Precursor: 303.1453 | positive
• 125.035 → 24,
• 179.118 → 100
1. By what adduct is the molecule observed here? [M+H]+
2. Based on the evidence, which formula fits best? C15H18N4O3
3. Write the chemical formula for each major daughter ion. 179.118 C10H15N2O+, 125.035 C5H5N2O2+
4. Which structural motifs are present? phenol; aniline nitrogen; urea; benzene ring; piperazine
5. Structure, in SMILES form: Cc1cc(NC(=O)N2CCN(c3cccc(O)c3)CC2)no1
6. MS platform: Bruker timsTOF Pro 2
7. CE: 20 eV
8. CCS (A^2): 166.3
